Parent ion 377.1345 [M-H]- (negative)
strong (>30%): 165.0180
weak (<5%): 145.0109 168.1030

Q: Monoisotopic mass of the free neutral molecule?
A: 378.1413
Q: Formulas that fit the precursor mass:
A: C19H20F6O (-0.2 ppm), C19H23FN2O3S (+1.1 ppm), C11H28ClFN6OS2 (-5.5 ppm); 123 CHNOPSFCl formulas within 10 ppm
Q: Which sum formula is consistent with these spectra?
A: C19H23FN2O3S
Q: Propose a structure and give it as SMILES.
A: Cc1c(C(=O)N2CCCC(N(C)CC(=O)O)CC2)sc2cccc(F)c12
Q: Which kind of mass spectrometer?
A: Bruker timsTOF Pro 2
Q: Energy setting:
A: 40 eV
Q: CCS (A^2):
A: 193.2
